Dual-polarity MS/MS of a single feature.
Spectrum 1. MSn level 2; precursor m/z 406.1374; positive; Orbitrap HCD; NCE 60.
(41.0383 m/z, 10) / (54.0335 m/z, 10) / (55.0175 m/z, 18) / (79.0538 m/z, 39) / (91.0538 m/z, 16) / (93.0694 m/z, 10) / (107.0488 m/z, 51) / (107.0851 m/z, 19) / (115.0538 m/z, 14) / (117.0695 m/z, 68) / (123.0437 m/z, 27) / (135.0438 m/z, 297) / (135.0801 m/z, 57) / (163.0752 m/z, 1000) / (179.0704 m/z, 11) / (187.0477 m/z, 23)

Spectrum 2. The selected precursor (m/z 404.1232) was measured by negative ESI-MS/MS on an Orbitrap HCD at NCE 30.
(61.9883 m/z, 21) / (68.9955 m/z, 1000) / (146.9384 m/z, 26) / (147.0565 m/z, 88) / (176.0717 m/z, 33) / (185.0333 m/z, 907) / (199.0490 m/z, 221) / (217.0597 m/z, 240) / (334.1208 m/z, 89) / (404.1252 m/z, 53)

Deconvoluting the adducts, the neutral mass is 405.1301 from 406.1374 as [M+H]+, 405.1305 from 404.1232 as [M-H]-.
FORMULA	C20H18F3N3O3
FRAGMENTS	from the [M-H]- precursor, 334.1208 C19H16N3O3-; 199.0490 C9H6F3N2-; 185.0333 C8H4F3N2-; 176.0717 C10H10NO2-; 68.9955 CF3-
SMILES	O=C(Cn1c(C(F)(F)F)nc2ccccc21)NCc1ccc2c(c1)OCCCO2
NAME	N-[(3,4-DIHYDRO-2H-1,5-BENZODIOXEPIN-7-YL)METHYL]-2-[2-(TRIFLUOROMETHYL)-1H-1,3-BENZODIAZOL-1-YL]ACETAMIDE
